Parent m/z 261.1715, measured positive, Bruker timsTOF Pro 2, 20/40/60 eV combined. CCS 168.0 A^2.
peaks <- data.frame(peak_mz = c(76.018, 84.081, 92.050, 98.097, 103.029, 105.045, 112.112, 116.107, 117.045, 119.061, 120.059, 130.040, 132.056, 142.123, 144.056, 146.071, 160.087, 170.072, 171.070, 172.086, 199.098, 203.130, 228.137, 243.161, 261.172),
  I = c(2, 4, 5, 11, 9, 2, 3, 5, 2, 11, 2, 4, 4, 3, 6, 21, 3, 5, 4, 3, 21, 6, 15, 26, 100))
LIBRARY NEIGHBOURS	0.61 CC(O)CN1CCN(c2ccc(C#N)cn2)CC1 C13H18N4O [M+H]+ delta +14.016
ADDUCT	[M+H]+
CANDIDATE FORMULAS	C14H20N4O (+2.0 ppm), C14H28S2 (+3.8 ppm), C9H20F4N4 (+7.0 ppm), C13H24O5 (+7.1 ppm), C7H17FN10 (+7.9 ppm); 8 CHNOPSFCl formulas within 10 ppm
FORMULA	C14H20N4O
RDBE	7
SMILES	CC(O)CN1CCN(c2ccc(C#N)nc2)C(C)C1
